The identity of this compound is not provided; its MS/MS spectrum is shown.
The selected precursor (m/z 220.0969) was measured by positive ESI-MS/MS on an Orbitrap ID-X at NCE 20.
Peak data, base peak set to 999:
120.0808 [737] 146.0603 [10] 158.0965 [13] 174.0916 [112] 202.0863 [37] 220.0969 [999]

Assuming [M+H]+, what neutral mass results? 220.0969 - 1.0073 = 219.0896 Da.
A 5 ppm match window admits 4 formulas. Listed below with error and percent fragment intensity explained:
C12H13NO3 +0.4 ppm, 100%
C10H15F2NS +1.4 ppm, 81%
C7H14ClN5O +4.3 ppm, 1%
A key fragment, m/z 174.0916, matches C11H12NO+ derived from C12H13NO3 and has no counterpart in C10H15F2NS.
Assigned: C12H13NO3; ppm error +0.4; rings + double bonds 7.
Working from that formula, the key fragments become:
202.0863 C12H12NO2+, loss of water (H2O)
174.0916 C11H12NO+, loss of formic acid (or H2O + CO) (CH2O2)
120.0808 C8H10N+, loss of C4H4O3
Result: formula C12H13NO3, SMILES Cc1cccc(N2CC(C(=O)O)CC2=O)c1
This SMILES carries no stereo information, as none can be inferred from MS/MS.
